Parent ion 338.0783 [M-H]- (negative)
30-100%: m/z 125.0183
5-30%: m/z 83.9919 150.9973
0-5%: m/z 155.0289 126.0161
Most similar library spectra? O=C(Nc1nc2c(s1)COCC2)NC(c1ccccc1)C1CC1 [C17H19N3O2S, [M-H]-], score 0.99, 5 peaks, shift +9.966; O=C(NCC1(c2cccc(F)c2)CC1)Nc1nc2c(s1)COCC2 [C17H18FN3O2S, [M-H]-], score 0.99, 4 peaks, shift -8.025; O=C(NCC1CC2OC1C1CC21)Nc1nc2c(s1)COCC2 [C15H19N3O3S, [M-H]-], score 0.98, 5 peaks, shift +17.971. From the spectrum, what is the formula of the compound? C15H15F2N3O2S. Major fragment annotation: 150.9973 C6H3N2OS-; 125.0183 C5H5N2S-. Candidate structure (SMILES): O=C(NCCc1cc(F)ccc1F)Nc1nc2c(s1)COCC2. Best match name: 1-[2-(2,5-difluorophenyl)ethyl]-3-{4H,6H,7H-pyrano[4,3-d][1,3]thiazol-2-yl}urea. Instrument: Bruker timsTOF Pro 2. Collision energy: 40 eV. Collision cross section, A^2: 181.2.
